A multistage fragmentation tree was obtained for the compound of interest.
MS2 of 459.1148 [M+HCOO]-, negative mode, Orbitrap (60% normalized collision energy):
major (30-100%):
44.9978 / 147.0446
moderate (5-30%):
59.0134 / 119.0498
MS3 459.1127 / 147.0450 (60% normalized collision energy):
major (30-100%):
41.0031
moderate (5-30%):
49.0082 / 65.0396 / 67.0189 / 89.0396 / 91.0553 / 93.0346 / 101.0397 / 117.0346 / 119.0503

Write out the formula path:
C19H23O13-, minus C10H16O11 gives C9H7O2-
{"formula": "C18H22O11", "class": "Organooxygen compounds / Carbohydrates and carbohydrate conjugates", "np_class": "Terpenoids / Monoterpenoids / Iridoids monoterpenoids", "smiles": "CC(=O)OCC1=CC2OC(=O)C3=COC(OC4OC(CO)C(O)C(O)C4O)C1C32", "name": "Asperuloside"}
